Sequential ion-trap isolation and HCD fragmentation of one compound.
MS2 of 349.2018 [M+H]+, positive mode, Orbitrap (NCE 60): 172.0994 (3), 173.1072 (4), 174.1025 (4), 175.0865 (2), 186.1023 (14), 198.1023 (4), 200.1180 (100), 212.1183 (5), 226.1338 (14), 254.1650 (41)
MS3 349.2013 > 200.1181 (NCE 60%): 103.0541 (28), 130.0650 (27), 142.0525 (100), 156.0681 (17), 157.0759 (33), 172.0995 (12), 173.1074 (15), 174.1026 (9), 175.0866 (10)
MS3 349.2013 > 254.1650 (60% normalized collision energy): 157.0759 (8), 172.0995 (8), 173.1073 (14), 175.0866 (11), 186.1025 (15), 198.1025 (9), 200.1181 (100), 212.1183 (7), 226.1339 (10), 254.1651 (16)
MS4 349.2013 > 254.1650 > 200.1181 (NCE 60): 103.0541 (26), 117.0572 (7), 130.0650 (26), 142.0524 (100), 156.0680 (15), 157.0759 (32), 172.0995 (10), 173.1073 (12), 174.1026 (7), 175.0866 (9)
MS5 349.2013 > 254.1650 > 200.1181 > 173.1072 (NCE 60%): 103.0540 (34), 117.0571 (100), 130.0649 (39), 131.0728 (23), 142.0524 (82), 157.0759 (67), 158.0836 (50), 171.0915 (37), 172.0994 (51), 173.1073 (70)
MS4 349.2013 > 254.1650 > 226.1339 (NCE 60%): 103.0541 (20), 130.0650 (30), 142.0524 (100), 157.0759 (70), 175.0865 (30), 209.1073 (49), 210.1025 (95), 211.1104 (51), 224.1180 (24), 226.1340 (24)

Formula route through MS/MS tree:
C21H25N4O+ -(C9H11NO)-> C12H14N3+
C21H25N4O+ -(C5H5NO)-> C16H20N3+ -(C4H6)-> C12H14N3+ -(CHN)-> C11H13N2+
C21H25N4O+ -(C5H5NO)-> C16H20N3+ -(C2H4)-> C14H16N3+
1. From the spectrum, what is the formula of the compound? C21H24N4O
2. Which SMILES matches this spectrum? Cc1cc(C)c2ccc(N3CCCC(COc4ccncc4)C3)nc2n1
3. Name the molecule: 2,4-dimethyl-7-{3-[(pyridin-4-yloxy)methyl]piperidin-1-yl}-1,8-naphthyridine
